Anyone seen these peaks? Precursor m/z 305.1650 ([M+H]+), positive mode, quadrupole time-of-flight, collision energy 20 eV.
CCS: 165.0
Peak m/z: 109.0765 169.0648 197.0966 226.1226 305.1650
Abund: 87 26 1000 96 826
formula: C20H20N2O
fragments: 226.1226 C15H16NO+; 197.0966 C14H13O+; 109.0765 C6H9N2+
rdbe: 12
groups: secondary amine; benzene ring; pyridine
smiles: C1CCOc2c(ccc3ccccc23)C1NCc1ccncc1
